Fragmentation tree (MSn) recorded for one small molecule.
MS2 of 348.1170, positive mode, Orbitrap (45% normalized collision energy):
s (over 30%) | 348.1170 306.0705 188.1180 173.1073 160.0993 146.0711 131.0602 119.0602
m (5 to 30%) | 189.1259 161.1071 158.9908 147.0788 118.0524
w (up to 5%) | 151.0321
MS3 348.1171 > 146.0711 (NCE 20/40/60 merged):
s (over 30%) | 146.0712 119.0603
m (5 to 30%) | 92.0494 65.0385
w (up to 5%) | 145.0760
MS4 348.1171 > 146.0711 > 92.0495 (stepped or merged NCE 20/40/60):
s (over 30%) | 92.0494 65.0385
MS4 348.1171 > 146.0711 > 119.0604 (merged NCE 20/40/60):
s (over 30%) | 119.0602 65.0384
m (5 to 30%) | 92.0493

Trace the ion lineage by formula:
C17H19FN3O2S+ -(C9H11FO2S)-> C8H8N3+ -(C2H2N2)-> C6H6N+
C17H19FN3O2S+ -(C9H11FO2S)-> C8H8N3+ -(CHN)-> C7H7N2+
Q: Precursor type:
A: [M+H]+
Q: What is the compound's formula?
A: C17H18FN3O2S
Q: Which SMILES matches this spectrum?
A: CCCn1cnc2cc(CNS(=O)(=O)c3ccc(F)cc3)ccc21
Q: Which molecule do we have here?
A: 4-FLUORO-N-[(1-PROPYL-1H-1,3-BENZODIAZOL-5-YL)METHYL]BENZENE-1-SULFONAMIDE
